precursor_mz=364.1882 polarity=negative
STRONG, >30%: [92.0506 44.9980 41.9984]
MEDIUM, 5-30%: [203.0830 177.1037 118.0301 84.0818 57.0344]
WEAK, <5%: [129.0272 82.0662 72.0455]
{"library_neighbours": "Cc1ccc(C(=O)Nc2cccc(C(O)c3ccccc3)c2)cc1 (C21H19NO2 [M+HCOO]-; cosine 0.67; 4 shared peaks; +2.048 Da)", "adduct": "[M+HCOO]-", "formula": "C17H25N3O3", "fragments": "203.0830 C11H11N2O2-, 118.0301 C7H4NO-, 92.0506 C6H6N-, 57.0344 C3H5O-, 41.9984 CNO-", "smiles": "N1(C(=O)Nc2cccc(C(=O)NCCC)c2)CCOCC(C)C1", "instrument": "Orbitrap ID-X", "collision_energy": "NCE 60%"}
